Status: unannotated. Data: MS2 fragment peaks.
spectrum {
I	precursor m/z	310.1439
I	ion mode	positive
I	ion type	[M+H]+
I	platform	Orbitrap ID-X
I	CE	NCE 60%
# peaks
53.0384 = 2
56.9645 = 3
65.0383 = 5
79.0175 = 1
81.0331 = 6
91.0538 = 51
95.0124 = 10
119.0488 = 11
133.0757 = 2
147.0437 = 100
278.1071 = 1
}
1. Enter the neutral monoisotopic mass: 309.1365
2. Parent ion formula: C19H20NO3+
3. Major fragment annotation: 147.0437 C9H7O2+; 119.0488 C8H7O+; 91.0538 C7H7+
4. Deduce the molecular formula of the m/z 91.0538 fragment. C7H7+
5. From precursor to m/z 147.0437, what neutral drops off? C10H13NO
6. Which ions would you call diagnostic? 91.0538 = benzyl/tropylium
7. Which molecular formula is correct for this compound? C19H19NO3
8. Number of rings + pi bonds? 11
9. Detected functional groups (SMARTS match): amide; benzene ring; furan
10. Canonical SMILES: CCC(C(=O)NCc1ccc(-c2ccoc2)o1)c1ccccc1
